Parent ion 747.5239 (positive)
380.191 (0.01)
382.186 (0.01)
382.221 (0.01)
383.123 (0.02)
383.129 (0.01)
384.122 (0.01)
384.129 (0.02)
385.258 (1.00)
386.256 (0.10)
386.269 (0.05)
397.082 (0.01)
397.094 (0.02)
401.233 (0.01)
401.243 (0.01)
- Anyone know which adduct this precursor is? [2M+Na]+
- What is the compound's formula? C20H34N4O2
- Product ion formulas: 385.258 C20H34N4NaO2+
- Instrument: Bruker timsTOF Pro 2
- Energy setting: 20 eV
- CCS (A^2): 271.1
